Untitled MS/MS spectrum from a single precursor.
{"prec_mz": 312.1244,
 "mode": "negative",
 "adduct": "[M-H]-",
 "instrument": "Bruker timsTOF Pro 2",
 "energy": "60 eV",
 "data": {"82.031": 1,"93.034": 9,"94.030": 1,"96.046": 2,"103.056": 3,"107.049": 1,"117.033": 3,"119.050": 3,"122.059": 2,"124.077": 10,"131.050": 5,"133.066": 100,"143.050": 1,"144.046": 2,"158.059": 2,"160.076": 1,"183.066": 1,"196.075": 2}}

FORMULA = C18H19NO4
SMILES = Cc1c(CNC(=O)C2CC3(C2)CC3C(=O)O)oc2ccccc12
NAME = 5-{[(3-methyl-1-benzofuran-2-yl)methyl]carbamoyl}spiro[2.3]hexane-1-carboxylic acid
